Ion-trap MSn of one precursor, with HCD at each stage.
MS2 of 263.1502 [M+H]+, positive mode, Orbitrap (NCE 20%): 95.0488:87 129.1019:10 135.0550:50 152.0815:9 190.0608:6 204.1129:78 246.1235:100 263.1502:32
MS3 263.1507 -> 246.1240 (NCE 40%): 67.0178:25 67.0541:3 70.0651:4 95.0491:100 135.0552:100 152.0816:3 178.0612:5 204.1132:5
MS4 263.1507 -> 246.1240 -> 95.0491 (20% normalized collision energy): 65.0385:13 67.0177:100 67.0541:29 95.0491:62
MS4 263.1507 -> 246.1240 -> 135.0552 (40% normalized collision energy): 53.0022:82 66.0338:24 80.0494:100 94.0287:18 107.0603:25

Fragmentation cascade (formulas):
C13H19N4O2+ -(H3N)-> C13H16N3O2+ -(C7H9N3O)-> C6H7O+
C13H19N4O2+ -(H3N)-> C13H16N3O2+ -(C6H9NO)-> C7H7N2O+
Question: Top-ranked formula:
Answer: C13H18N4O2
Question: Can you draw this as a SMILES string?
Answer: Cc1ncc(C(=O)NC2(CC(N)=O)CCC2)c(C)n1
